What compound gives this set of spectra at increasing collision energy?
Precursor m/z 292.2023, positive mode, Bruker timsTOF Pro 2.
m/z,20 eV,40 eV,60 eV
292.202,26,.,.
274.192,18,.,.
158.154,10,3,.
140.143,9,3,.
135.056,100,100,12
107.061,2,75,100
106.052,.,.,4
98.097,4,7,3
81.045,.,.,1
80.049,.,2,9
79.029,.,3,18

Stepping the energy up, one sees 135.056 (C7H7N2O+) lose its lead to 107.061 (C6H7N2+).
adduct: [M+H]+
fragments: 274.192 C16H24N3O+, 135.056 C7H7N2O+, 107.061 C6H7N2+, 79.029 C4H3N2+
formula: C16H25N3O2
smiles: CC(O)CC1CCCCCN1C(=O)CCc1cnccn1
